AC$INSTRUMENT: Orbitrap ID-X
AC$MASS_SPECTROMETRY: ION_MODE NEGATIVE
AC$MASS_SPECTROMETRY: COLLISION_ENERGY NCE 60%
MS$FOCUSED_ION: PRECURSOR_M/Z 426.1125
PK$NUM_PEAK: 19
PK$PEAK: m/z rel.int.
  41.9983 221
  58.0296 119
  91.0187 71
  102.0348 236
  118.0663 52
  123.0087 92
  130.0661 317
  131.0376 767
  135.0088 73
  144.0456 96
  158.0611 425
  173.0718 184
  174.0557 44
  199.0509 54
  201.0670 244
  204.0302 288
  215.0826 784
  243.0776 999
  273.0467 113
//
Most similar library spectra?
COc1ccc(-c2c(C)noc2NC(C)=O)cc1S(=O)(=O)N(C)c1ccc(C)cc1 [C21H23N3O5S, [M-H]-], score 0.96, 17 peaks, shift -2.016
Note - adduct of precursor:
[M-H]-
Chemical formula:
C21H21N3O5S
Rings/DBs:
13
Functional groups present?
amide; methoxy; aniline nitrogen; sulfonamide; benzene ring
Canonical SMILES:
COc1ccc(-c2c(C)noc2NC(C)=O)cc1S(=O)(=O)N1CCc2ccccc21
What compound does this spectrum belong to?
N-{4-[3-(2,3-DIHYDRO-1H-INDOLE-1-SULFONYL)-4-METHOXYPHENYL]-3-METHYL-1,2-OXAZOL-5-YL}ACETAMIDE
